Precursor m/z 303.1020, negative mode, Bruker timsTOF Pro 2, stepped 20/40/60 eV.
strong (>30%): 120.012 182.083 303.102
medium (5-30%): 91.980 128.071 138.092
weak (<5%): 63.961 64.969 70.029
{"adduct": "[M-H]-", "formula": "C12H20N2O5S", "smiles": "C1(C)(C(=O)O)CCN(C(=O)CCN2CCCS2(=O)=O)C1", "name": "1-[3-(1,1-dioxo-1lambda6,2-thiazolidin-2-yl)propanoyl]-3-methylpyrrolidine-3-carboxylic acid"}
